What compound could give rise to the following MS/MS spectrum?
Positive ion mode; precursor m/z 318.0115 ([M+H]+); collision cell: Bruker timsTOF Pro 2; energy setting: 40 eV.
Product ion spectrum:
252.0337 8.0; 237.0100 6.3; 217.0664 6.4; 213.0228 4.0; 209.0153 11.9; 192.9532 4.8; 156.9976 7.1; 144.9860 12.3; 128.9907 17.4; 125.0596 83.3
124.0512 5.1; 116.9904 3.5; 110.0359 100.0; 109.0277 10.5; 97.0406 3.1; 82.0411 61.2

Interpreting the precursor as [M+H]+ gives M = 318.0115 - 1.0073, i.e. 317.0042 Da.
Accurate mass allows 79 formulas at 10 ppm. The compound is C11H9ClFN3O3S (+1.6 ppm, 8 rings plus double bonds).
Reading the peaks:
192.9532 C6H3ClFO2S+, loss of C5H7N3O
128.9907 C6H3ClF+, loss of C5H7N3O3S
So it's Clc1cc(F)ccc1S(=O)(=O)Nc1ncc(OC)cn1, which fits C11H9ClFN3O3S.
